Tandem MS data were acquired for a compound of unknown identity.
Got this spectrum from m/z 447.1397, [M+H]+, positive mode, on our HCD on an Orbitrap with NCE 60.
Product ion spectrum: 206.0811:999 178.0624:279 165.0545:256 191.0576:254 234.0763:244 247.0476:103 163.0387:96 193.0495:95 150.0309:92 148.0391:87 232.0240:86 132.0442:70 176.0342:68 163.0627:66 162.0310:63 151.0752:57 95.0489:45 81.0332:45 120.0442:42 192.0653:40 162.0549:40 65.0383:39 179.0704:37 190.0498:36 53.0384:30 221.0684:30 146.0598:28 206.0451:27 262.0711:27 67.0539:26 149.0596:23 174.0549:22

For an [M+H]+ ion, the uncharged species has mass 447.1397 - 1.0073 = 446.1324 Da.
Exam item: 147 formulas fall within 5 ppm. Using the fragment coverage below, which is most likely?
C21H22N2O9 -0.2 ppm, 100%
C19H24F2N2O6S +0.2 ppm, 100%
C17H18F4N6O4 -0.3 ppm, 100%
C16H19N10O4P -0.9 ppm, 100%
Fragment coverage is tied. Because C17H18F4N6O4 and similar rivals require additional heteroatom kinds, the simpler C21H22N2O9 is chosen (-0.2 ppm; RDBE 12).
Assign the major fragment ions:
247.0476 C12H9NO5+, loss of C9H14NO4
234.0763 C12H12NO4+, loss of C9H11NO5
206.0811 C11H12NO3+, loss of C10H11NO6
191.0576 C10H9NO3+, loss of C11H14NO6
178.0624 C10H10O3+, loss of C11H13N2O6
165.0545 C9H9O3+, loss of C12H14N2O6
163.0387 C9H7O3+, loss of C12H16N2O6
Assign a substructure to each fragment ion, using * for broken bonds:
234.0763 *N(C)c1cc2ccc(OC)c(OC)c2oc1=O
Natural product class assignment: Shikimates and Phenylpropanoids > Coumarins
Which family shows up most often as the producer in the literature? Trichocomaceae
Record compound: trichodermamide C [C21H22N2O9] COc1ccc2cc(N(C)C(=O)C3=NOC4C(O)C=CC(O)C4(O)C3)c(=O)oc2c1OC
